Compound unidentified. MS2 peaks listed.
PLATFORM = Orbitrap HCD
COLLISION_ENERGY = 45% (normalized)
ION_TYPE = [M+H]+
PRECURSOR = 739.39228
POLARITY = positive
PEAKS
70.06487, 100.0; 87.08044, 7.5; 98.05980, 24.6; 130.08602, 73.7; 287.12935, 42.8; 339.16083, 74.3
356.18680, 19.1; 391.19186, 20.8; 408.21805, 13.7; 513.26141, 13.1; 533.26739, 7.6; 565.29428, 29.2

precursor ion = C40H51N8O6+
formula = C40H50N8O6
name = Daclatasvir
smiles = COC(=O)NC(C(=O)N1CCCC1c1ncc(-c2ccc(-c3ccc(-c4cnc(C5CCCN5C(=O)C(NC(=O)OC)C(C)C)[nH]4)cc3)cc2)[nH]1)C(C)C
